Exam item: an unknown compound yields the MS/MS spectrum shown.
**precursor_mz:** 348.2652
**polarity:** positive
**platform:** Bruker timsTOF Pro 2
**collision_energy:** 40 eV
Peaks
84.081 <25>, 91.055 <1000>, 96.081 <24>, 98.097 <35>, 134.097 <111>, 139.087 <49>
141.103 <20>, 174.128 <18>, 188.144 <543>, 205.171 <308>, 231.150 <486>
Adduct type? [M+H]+. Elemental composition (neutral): C20H33N3O2. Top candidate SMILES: CC(C)C(C)(CO)NC(=O)NCC1CCCN(Cc2ccccc2)C1.
